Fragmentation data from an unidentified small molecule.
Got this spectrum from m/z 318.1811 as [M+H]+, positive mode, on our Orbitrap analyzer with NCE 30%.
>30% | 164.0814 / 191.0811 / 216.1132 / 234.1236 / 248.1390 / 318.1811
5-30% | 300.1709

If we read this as [M+H]+, the neutral should be 318.1811 - 1.0073 = 317.1738 Da.
How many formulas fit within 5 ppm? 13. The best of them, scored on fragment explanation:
C17H23N3O3 -0.4 ppm, 100%
C8H25FN7O3P -0.7 ppm, 80%
C13H27F3NO2P +2.1 ppm, 100%
Result: C17H23N3O3 (-0.4 ppm, RDBE 8). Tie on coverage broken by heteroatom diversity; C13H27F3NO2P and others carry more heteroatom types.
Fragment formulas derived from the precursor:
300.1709 C17H22N3O2+, loss of water (H2O)
248.1390 C13H18N3O2+, loss of C4H6O
234.1236 C12H16N3O2+, loss of C5H8O
216.1132 C12H14N3O+, loss of C5H10O2
191.0811 C10H11N2O2+, loss of C7H13NO
164.0814 C8H10N3O+, loss of C9H14O2
Rough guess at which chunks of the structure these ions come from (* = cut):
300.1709 *CCN(C(=O)c1ccnc(NC(=O)C(C)C)c1)C(C*)C1CC1
248.1390 *Nc1cc(C(=O)N2CCOCC2C2CC2)ccn1
234.1236 *CCN(*)C(=O)c1ccnc(NC(=O)C(C)C)c1
191.0811 *C(=O)c1ccnc(NC(=O)C(C)C)c1
Spectrum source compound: CC(C)C(=O)Nc1cc(C(=O)N2CCOCC2C2CC2)ccn1, C17H23N3O3.
